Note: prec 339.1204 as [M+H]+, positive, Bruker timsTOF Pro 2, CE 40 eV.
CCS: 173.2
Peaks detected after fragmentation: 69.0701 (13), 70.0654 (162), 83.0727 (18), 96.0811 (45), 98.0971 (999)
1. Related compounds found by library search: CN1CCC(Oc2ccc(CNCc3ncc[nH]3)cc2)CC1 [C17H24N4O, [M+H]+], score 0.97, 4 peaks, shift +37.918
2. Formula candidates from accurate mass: C18H17F3O3 (+0.4 ppm), C16H22N2O2S2 (+2.5 ppm), C14H24FO4PS (+4.2 ppm), C7H21Cl2FN8O2 (-5.1 ppm); 78 CHNOPSFCl formulas within 10 ppm
3. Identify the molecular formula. C16H22N2O2S2
4. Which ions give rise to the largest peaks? 98.0971 C6H12N+; 96.0811 C6H10N+; 70.0654 C4H8N+
5. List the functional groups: tertiary amine, sulfonamide, benzene ring, piperidine, thiophene
6. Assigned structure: CCN(C1CCN(C)CC1)S(=O)(=O)c1csc2ccccc12
7. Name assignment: N-ethyl-N-(1-methylpiperidin-4-yl)-1-benzothiophene-3-sulfonamide
